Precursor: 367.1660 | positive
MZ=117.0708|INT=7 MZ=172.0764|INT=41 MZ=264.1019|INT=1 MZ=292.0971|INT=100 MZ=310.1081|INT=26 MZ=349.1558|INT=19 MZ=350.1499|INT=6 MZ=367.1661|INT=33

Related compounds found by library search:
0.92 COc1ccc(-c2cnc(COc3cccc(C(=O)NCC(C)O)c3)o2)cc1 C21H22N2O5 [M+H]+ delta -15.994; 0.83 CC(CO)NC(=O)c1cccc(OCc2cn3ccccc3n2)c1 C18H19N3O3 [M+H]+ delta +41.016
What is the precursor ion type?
[M+H]+
Determine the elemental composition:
C21H22N2O4
Q: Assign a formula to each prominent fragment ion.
349.1558 C21H21N2O3+; 292.0971 C18H14NO3+; 172.0764 C11H10NO+
Deduced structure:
Cc1ccccc1-c1cnc(COc2cccc(C(=O)NCC(C)O)c2)o1
Which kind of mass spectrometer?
Bruker timsTOF Pro 2
Which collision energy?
20 eV
CCS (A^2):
192.7
